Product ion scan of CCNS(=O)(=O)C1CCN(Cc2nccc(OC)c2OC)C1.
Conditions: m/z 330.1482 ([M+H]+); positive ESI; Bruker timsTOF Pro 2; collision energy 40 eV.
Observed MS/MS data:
82.0660 7
92.0504 100
94.0659 2
122.0608 32
137.0476 4
138.0554 6
140.0713 3
152.0713 29
181.0976 3
191.0858 5
221.1294 6
330.1488 2
Collision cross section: 171.9
